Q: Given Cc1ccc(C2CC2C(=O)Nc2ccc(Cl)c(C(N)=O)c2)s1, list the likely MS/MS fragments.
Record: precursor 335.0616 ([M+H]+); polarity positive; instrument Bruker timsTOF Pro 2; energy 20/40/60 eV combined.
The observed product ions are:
mz,intensity
91.0545,9
97.0109,17
103.0549,19
111.0266,7
122.0189,10
126.0112,8
130.0649,8
131.0496,15
132.0571,18
135.0264,8
137.0424,75
147.0269,15
150.0138,35
163.0217,32
165.0374,80
171.0327,7
220.0160,8
318.0353,100
335.0610,12
